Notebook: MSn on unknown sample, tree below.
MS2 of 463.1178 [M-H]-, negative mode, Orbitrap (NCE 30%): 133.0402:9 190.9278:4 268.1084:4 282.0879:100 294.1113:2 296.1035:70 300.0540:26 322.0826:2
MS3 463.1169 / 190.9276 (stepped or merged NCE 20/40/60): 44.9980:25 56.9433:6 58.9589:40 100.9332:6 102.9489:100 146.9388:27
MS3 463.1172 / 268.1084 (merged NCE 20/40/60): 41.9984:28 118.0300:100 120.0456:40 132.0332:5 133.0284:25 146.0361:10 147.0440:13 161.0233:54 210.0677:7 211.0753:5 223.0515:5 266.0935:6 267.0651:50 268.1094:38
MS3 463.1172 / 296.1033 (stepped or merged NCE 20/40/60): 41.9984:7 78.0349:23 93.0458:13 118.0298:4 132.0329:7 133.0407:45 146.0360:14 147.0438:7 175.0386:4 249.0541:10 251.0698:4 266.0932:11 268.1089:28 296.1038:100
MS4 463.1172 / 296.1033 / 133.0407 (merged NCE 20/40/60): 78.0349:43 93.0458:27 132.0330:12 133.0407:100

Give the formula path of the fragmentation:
C24H20ClN4O4-, minus C9H6ClNO2 gives C15H14N3O2-
C24H20ClN4O4-, minus C8H6ClNO gives C16H14N3O3-
Q: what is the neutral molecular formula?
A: C24H21ClN4O4
Q: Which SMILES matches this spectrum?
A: COc1ccc(Cn2c(=O)c3ncccc3n(CC(=O)NCc3ccccc3Cl)c2=O)cc1
